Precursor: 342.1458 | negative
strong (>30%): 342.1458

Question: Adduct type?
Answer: [M-H]-
Question: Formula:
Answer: C18H21N3O4
Question: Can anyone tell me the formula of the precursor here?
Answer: C18H20N3O4-
Question: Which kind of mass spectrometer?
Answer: Orbitrap ID-X
Question: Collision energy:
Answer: NCE 20
